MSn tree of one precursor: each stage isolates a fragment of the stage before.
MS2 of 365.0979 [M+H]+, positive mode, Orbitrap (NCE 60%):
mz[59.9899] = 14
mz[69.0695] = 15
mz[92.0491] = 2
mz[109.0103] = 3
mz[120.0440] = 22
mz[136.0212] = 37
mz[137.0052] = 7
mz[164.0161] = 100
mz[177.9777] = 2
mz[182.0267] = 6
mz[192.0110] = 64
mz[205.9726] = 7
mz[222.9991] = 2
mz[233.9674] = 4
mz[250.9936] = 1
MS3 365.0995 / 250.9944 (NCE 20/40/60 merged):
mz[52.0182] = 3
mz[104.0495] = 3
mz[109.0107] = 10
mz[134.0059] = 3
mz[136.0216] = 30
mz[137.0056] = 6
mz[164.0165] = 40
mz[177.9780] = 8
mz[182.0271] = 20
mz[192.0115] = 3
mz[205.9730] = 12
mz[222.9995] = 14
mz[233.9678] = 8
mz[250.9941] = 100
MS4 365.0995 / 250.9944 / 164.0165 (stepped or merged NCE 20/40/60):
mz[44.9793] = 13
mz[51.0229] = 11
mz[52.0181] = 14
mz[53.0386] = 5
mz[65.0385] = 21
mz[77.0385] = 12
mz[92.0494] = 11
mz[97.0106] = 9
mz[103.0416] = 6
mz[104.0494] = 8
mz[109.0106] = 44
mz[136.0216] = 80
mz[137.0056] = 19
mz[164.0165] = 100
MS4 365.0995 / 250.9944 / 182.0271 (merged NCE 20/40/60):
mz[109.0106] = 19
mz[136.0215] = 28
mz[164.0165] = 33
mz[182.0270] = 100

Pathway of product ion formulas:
C17H21N2O3S2+, minus C7H14O gives C10H7N2O2S2+, minus C2HNOS gives C8H6NOS+
FORMULA	C17H20N2O3S2
SMILES	CCOC(=O)c1c(-c2ccco2)csc1NC(=S)NC1CCCC1
